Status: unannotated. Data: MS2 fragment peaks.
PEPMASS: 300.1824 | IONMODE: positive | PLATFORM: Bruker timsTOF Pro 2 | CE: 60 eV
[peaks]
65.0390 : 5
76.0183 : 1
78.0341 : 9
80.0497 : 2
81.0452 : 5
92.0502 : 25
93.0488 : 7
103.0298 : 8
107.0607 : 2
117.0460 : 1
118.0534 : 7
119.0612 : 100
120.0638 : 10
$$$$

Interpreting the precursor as [M+H]+ gives M = 300.1824 - 1.0073, i.e. 299.1751 Da.
Got 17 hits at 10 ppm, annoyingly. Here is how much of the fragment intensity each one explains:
C16H21N5O +1.7 ppm, 88%
C13H22FN5O2 -2.1 ppm, 85%
C14H26N3O2P -3.8 ppm, 84%
C15H26ClN3O -4.4 ppm, 25%
C13H25N5OS -9.6 ppm, 87%
Highest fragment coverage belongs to C16H21N5O, which deviates by +1.7 ppm and has RDBE 9.
Fragment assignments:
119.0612 C7H7N2+, loss of C9H15N3O
118.0534 C7H6N2+, loss of C9H16N3O
103.0298 C6H3N2+, loss of C10H19N3O
92.0502 C6H6N+, loss of C10H16N4O
81.0452 C4H5N2+, loss of C12H17N3O
78.0341 C5H4N+, loss of C11H18N4O
65.0390 C5H5+, loss of C11H17N5O
Structure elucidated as C(NCC1CCCOC1c1ccn[nH]1)c1cc(C#N)n(C)c1; its formula is C16H21N5O.
